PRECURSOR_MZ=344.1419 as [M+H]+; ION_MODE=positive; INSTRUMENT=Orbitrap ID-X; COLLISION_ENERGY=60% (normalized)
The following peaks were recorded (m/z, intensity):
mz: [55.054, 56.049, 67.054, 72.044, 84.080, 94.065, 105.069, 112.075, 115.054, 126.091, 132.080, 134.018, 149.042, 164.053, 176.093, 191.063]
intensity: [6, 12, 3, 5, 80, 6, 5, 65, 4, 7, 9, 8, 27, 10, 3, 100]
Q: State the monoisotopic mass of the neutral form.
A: 343.1354
Q: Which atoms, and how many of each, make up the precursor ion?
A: C18H22N3O2S+
Q: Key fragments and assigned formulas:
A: 191.063 C10H11N2S+, 112.075 C6H10NO+, 84.080 C5H10N+
Q: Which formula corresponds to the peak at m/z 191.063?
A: C10H11N2S+
Q: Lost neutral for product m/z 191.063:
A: C8H11NO2
Q: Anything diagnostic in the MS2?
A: 84.080 = tetrahydropyridinium (piperidine type)
Q: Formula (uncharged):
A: C18H21N3O2S
Q: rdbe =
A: 10
Q: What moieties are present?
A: amide, benzene ring, piperidine, thiazole
Q: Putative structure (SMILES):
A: CC(=O)N1CCC(C(=O)Nc2nc(-c3ccccc3C)cs2)CC1
